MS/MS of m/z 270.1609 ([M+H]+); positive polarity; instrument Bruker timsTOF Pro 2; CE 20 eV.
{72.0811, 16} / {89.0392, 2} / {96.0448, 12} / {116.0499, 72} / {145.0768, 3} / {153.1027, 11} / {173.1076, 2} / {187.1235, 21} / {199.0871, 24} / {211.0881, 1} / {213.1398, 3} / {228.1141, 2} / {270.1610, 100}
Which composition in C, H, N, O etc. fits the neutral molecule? C16H19N3O. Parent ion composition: C16H20N3O+. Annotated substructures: tertiary amine, nitrile, benzene ring. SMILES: CCCN(Cc1ccc(C#N)cc1)Cc1cc(C)no1.
